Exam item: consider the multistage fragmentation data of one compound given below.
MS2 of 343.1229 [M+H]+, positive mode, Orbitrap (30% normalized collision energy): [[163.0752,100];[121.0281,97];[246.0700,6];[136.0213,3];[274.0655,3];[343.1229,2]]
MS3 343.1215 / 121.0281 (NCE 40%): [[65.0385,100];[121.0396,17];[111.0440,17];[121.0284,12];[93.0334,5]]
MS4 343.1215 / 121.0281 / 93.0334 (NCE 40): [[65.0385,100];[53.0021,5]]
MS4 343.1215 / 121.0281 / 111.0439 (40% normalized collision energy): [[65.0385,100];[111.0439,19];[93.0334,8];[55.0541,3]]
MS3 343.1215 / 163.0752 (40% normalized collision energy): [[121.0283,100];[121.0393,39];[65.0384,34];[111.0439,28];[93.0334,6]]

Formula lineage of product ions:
C17H19N4O2S+, minus C10H14N4S gives C7H5O2+, minus CO gives C6H5O+
C17H19N4O2S+, minus C7H8N4S gives C10H11O2+
FORMULA: C17H18N4O2S
SMILES: CC(C)Oc1ccc(C(=O)NCc2cn(-c3ccsc3)nn2)cc1
